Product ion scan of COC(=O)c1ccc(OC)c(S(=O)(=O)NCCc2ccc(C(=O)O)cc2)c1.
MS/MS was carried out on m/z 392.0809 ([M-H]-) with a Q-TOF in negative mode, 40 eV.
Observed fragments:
strong (>30%): 149.061 [C9H9O2-] 152.990 212.003 [C8H6NO4S-] 230.014 [C8H8NO5S-]
medium (5-30%): 134.037 [C8H6O2-] 135.045 [C8H7O2-] 150.033 151.040 [C8H7O3-] 195.081 215.003 [C8H7O5S-]
weak (<5%): 170.999 316.068 [C16H14NO4S-]
CCS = 190.1
